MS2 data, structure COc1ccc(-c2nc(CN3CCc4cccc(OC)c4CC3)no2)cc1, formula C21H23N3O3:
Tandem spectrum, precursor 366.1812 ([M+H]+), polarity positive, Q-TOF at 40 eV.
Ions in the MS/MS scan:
1) 91.0550: 3 [C7H7+]
2) 135.0445: 5
3) 146.0731: 4 [C8H8N3+]
4) 147.0784: 2
5) 160.0765: 2 [C10H10NO+]
6) 161.0960: 25 [C11H13O+]
7) 175.0997: 5 [C11H13NO+]
8) 190.1232: 100 [C12H16NO+]
CCS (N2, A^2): 191.5
